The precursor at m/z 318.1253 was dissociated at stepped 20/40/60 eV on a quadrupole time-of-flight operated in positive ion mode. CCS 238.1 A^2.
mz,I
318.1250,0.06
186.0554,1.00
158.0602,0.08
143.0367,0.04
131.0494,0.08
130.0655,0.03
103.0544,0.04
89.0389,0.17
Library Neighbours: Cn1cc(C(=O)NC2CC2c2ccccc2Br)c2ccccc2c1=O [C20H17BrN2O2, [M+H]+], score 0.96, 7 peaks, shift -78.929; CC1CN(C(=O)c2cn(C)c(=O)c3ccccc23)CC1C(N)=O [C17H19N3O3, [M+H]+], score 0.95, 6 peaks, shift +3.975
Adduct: [M+H]+
Candidate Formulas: C16H16FN3O3 (+1.4 ppm), C11H17ClFN7O (+4.1 ppm), C10H18F3N3O5 (-5.8 ppm), C14H16ClN7 (+7.7 ppm); 51 CHNOPSFCl formulas within 10 ppm
Formula: C16H16FN3O3
Fragments: 186.0554 C11H8NO2+, 158.0602 C10H8NO+, 143.0367 C9H5NO+, 130.0655 C9H8N+
Groups: amide, benzene ring, pyridine, pyrrolidine
Smiles: Cn1cc(C(=O)N2CC(F)CC2C(N)=O)c2ccccc2c1=O
